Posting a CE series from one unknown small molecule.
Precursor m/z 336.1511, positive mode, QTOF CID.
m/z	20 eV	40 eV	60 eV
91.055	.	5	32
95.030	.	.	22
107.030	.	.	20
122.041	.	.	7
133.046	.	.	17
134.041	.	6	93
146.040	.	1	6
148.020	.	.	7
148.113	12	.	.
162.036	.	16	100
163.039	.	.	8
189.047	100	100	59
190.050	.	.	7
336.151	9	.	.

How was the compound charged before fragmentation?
[M+H]+
Main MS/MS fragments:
189.047 C10H6FN2O+; 95.030 C6H4F+
Empirical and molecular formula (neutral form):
C20H18FN3O
Which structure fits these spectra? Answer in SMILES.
O=C(NC1CC1Cc1ccccc1)c1c[nH]nc1-c1ccc(F)cc1
Any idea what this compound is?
N-(2-benzylcyclopropyl)-3-(4-fluorophenyl)-1H-pyrazole-4-carboxamide
